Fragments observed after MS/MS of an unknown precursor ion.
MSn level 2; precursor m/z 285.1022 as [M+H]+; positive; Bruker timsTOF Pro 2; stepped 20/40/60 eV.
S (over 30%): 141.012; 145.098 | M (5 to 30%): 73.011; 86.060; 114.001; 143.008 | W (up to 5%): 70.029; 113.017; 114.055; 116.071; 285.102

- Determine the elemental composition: C11H16N4O3S
- Annotated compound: N2-methyl-N4-(4-methyl-1,3-thiazol-2-yl)morpholine-2,4-dicarboxamide
- Top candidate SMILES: CNC(=O)C1CN(C(=O)Nc2nc(C)cs2)CCO1
